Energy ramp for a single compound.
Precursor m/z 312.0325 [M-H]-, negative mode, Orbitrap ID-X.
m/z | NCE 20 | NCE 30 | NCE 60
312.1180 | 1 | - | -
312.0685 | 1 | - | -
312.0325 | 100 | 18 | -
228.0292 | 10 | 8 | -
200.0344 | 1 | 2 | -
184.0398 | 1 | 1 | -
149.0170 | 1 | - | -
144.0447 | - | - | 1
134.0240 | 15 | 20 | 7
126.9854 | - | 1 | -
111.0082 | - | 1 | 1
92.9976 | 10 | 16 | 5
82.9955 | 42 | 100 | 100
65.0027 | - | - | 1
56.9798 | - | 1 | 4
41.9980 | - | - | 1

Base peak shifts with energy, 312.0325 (C16H10NO4S-) first, then 82.9955 (C4H3S-) at the top of the ramp.
Q: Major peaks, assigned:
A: 134.0240 C7H4NO2-; 92.9976 C5HO2-; 82.9955 C4H3S-
Q: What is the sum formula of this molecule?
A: C16H11NO4S
Q: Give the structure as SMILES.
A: O=C(Oc1cccc(NC(=O)c2cccs2)c1)c1ccco1
